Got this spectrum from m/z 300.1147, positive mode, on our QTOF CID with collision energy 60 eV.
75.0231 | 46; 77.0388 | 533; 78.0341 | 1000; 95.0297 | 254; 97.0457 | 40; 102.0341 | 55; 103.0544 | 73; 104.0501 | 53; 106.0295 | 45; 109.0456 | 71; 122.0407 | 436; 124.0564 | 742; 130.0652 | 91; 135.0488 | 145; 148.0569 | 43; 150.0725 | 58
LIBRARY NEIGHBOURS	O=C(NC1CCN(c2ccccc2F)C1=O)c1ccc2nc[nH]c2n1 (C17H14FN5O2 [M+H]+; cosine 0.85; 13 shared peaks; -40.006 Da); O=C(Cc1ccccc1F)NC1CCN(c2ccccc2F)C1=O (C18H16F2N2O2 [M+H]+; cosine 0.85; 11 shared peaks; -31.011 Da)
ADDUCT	[M+H]+
CANDIDATE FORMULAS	C18H18ClNO (-0.9 ppm), C10H22ClN3O3S (+1.3 ppm), C16H14FN3O2 (+1.4 ppm), C8H21N5O3S2 (-3.9 ppm); 33 CHNOPSFCl formulas within 10 ppm
FORMULA	C16H14FN3O2
DIAGNOSTIC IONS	109.0456 = fluorobenzyl, 77.0388 = phenyl
RDBE	11
SMILES	O=C(NC1CCN(c2ccccc2F)C1=O)c1ccccn1
